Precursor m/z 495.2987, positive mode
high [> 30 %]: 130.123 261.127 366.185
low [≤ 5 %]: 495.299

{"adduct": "[M]+", "formula": "C33H39N2O2+", "precursor_ion": "C33H39N2O2+", "fragments": "366.185 C26H24NO+; 261.127 C19H17O+; 130.123 C7H16NO+", "class": "Benzenoids > Benzene and substituted derivatives > Anilides", "smiles": "Cc1ccc(-c2ccc3c(c2)C=C(C(=O)Nc2ccc(C[N+](C)(C)C4CCOCC4)cc2)CCC3)cc1", "instrument": "Orbitrap ID-X", "collision_energy": "15% (normalized)"}
